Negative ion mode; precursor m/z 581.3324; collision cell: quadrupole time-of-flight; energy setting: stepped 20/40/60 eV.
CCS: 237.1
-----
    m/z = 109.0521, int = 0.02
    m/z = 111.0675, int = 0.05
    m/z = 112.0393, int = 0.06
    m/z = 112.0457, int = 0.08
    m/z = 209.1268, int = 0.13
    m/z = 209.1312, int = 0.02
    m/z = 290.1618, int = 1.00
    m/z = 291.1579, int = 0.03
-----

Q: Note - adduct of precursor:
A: [2M-H]-
Q: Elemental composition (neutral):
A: C14H21N5O2
Q: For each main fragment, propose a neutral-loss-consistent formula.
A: 290.1618 C14H20N5O2-; 112.0393 C5H6NO2-; 111.0675 C4H7N4-
Q: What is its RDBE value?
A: 7
Q: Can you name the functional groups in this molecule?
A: amide, lactam
Q: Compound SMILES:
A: CN(Cc1nnc[nH]1)C(=O)C1CC(=O)N(C2CCCC2)C1
